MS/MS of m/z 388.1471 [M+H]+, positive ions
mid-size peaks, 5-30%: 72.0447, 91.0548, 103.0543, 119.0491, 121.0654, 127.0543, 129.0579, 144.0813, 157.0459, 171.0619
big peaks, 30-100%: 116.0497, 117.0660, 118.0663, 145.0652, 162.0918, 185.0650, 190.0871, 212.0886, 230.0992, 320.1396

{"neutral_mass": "387.1394", "formula": "C20H19F2N3O3", "fragments": "320.1396 C19H18N3O2+; 230.0992 C11H14F2NO2+; 162.0918 C10H12NO+", "smiles": "N#Cc1cccc(CNC(=O)N2CCOC(c3cccc(OC(F)F)c3)C2)c1", "name": "N-[(3-cyanophenyl)methyl]-2-[3-(difluoromethoxy)phenyl]morpholine-4-carboxamide", "instrument": "Bruker timsTOF Pro 2", "collision_energy": "40 eV", "ccs": "182.6"}
